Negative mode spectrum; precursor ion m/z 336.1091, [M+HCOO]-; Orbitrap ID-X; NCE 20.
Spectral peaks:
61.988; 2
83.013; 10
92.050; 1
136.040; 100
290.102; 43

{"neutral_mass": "291.1107", "formula": "C15H17NO5", "class": "Benzenoids > Benzene and substituted derivatives > Benzoic acids and derivatives", "smiles": "CC=CC(O)C1OC(=O)CC1Nc1ccc(C(=O)O)cc1", "name": "4-[[(2R,3R)-2-[(E,1R)-1-hydroxybut-2-enyl]-5-oxooxolan-3-yl]amino]benzoic acid"}
